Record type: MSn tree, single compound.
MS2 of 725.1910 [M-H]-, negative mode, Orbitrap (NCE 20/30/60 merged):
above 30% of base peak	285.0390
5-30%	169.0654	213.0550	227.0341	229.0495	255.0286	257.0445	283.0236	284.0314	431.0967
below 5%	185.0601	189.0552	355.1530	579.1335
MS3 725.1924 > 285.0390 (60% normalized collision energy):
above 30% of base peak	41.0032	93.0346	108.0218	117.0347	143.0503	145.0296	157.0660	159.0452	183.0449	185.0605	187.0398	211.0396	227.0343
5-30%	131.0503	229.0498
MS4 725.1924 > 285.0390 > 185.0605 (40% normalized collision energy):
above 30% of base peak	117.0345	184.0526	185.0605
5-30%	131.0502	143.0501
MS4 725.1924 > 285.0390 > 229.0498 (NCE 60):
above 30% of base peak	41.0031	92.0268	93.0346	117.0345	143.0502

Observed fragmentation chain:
C32H37O19- -(C17H28O13)-> C15H9O6- -(C2O2)-> C13H9O4-
FORMULA	C32H38O19
SMILES	CC1OC(Oc2cc(O)c3c(=O)c(OC4OC(CO)C(OC5OC(CO)C(O)C(O)C5O)C4O)c(-c4ccc(O)cc4)oc3c2)C(O)C(O)C1O
